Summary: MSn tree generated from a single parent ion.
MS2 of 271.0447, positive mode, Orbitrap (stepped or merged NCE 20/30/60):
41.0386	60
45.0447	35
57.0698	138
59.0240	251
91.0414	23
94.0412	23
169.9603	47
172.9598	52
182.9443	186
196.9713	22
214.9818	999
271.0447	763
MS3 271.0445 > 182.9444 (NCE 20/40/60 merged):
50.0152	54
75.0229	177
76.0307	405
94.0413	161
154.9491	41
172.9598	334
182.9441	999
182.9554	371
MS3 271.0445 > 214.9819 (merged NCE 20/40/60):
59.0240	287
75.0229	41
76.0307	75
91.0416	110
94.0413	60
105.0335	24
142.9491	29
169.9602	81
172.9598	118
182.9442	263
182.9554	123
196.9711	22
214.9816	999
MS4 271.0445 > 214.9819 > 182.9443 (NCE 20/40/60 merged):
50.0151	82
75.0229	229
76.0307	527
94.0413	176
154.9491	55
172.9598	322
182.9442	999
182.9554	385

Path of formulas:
C11H16BrN2O+ -(C4H12N2)-> C7H4BrO+
C11H16BrN2O+ -(C4H8)-> C7H8BrN2O+ -(H4N2)-> C7H4BrO+
adduct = [M+H]+
formula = C11H15BrN2O
class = Benzoic acids and derivatives
smiles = CCCCNNC(=O)c1ccc(Br)cc1
